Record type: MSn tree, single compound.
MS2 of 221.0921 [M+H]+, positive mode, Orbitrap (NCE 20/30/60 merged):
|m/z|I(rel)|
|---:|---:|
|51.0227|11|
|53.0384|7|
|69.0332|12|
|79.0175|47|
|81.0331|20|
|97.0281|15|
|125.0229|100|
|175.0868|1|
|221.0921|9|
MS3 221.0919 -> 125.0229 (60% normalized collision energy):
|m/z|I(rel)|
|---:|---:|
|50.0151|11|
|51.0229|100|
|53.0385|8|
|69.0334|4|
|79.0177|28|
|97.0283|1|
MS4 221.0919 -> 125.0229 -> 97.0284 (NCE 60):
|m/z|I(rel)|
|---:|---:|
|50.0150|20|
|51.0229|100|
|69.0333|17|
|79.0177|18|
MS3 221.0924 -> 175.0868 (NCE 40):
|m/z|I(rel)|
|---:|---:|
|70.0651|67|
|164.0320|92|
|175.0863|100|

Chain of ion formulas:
C11H13N2O3+ -(C5H8N2)-> C6H5O3+ -(CO)-> C5H5O2+
C11H13N2O3+ -(CH2O2)-> C10H11N2O+
Question: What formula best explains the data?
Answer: C11H12N2O3
Question: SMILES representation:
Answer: O=C(O)c1ccc(Cn2nc(C)cc2C)o1
